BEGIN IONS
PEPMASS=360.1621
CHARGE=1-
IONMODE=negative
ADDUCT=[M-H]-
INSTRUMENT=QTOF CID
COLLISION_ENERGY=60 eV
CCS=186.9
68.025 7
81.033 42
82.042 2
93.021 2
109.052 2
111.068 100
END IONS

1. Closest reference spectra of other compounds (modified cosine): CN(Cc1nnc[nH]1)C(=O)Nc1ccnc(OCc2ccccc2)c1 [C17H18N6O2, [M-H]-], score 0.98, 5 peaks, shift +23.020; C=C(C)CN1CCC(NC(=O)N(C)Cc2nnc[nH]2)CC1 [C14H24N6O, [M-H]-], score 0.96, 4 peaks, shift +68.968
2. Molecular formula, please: C18H24ClN5O
3. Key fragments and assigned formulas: 111.068 C4H7N4-; 81.033 C5H5O-; 68.025 C2H2N3-
4. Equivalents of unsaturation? 9
5. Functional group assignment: urea; benzene ring; aryl chloride
6. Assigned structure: n1c[nH]c(CN(C)C(=O)NC2CCCCCC2c2ccc(Cl)cc2)n1
